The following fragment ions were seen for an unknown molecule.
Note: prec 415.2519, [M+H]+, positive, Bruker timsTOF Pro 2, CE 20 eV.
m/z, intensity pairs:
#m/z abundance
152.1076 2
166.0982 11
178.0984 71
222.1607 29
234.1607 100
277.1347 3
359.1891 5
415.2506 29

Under [M+H]+, neutral M equals 415.2519 - 1.0073 = 414.2446 Da.
Accurate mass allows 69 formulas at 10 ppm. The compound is C23H31FN4O2 (+3.7 ppm, 10 rings plus double bonds).
Annotated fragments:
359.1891 C19H24FN4O2+, loss of butene (C4H8)
234.1607 C13H20N3O+, loss of C10H12FNO
Suggested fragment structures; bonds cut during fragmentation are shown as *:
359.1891 *N1C(=O)CC(CNC(=O)C(C)(C)c2cccc(F)c2)C1c1cnn(C)c1
234.1607 *CC1CC(=O)N(C(C)(C)C)C1c1cnn(C)c1
So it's Cn1cc(C2C(CNC(=O)C(C)(C)c3cccc(F)c3)CC(=O)N2C(C)(C)C)cn1, which fits C23H31FN4O2.
